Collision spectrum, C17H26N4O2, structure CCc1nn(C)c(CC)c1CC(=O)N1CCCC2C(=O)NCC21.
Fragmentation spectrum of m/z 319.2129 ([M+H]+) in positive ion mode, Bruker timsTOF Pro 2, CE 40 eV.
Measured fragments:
Strong: 151.124 [C9H15N2+]. Medium: 123.092 [C7H11N2+]	179.118 [C10H15N2O+]. Weak: 141.103 [C7H13N2O+]	319.213 [C17H27N4O2+].
Collision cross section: 183.7
